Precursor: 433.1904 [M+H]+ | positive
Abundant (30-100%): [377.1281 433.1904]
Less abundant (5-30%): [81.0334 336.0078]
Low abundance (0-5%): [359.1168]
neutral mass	432.1831
formula	C21H28N4O4S
precursor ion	C21H29N4O4S+
fragments	377.1281 C17H21N4O4S+; 359.1168 C17H19N4O3S+
smiles	COCCOc1cc2nccc(Nc3n[nH]c(C)c3C)c2cc1S(=O)(=O)C(C)(C)C
name	RIP2 kinase inhibitor 2
instrument	Orbitrap ID-X
collision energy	NCE 20%
